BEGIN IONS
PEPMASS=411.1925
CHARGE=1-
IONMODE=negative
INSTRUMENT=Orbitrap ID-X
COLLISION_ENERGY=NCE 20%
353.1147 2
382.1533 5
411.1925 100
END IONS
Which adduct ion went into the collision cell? [M-H]-
Possible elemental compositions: C23H28N2O5 (-0.1 ppm), C29H26F2 (-1.2 ppm), C20H32ClF3O3 (+1.4 ppm), C18H29ClN6O3 (+2.0 ppm), C21H33O6P (-4.1 ppm); 49 CHNOPSFCl formulas within 5 ppm
Which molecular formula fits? C23H28N2O5
Q: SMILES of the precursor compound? CCOc1cc(C(=O)Nc2cccc(N3CCCC3=O)c2)cc(OCC)c1OCC
